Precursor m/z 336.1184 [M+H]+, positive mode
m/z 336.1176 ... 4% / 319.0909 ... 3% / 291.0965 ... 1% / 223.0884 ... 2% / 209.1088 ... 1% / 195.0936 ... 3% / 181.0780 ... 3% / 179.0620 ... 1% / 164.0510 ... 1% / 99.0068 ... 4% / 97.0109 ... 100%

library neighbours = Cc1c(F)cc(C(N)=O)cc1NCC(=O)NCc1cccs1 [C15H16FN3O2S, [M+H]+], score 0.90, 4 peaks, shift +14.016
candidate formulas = C15H17N3O6 (-1.8 ppm), C16H18FN3O2S (+2.2 ppm), C8H22FN5O4S2 (+4.2 ppm), C11H18F5N3OS (+6.1 ppm), C10H19Cl2N9 (-8.7 ppm); 69 CHNOPSFCl formulas within 10 ppm
formula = C16H18FN3O2S
smiles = Cc1cc(NCC(=O)N(C)Cc2cccs2)c(C(N)=O)cc1F
instrument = Bruker timsTOF Pro 2
collision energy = 20 eV
ccs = 176.1
